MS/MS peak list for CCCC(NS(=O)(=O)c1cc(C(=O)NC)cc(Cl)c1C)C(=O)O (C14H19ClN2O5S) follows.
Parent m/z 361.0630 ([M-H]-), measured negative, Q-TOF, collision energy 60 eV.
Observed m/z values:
> 61.9709 = 41
> 77.9656 = 85
> 78.9735 = 33
> 79.9813 = 999
> 104.0506 = 88
> 140.0030 = 194
> 141.0101 = 128
> 146.0485 = 58
> 168.0124 = 163
> 170.9664 = 86
> 182.0160 = 25
> 187.9706 = 202
> 197.0487 = 55
> 198.0315 = 22
> 203.9886 = 93
> 261.0102 = 109
Collision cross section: 177.4
